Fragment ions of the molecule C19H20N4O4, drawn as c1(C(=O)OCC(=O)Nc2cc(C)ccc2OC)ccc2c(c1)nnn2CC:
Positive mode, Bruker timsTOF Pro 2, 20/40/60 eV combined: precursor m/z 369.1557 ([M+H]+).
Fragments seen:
# mz|Relative
90.034|16
91.054|5
118.029|71
164.046|33
174.067|100
192.077|23
232.072|15
369.156|24
Ion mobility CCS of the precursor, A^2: 201.7
